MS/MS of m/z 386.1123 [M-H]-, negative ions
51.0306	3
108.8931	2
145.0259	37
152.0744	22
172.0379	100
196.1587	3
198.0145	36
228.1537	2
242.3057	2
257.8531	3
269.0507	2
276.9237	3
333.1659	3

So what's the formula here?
C17H17F4N3O3
For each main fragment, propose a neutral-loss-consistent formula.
172.0379 C8H5F3N-, 145.0259 C7H4F3-
What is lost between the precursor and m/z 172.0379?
C9H11FN2O3
Proposed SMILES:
O=C(NCC(F)(F)c1cc(F)cc(F)c1)Nc1cc(C2CCOCC2)on1
Which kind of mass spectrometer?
Bruker timsTOF Pro 2
Energy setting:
40 eV
CCS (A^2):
198.2
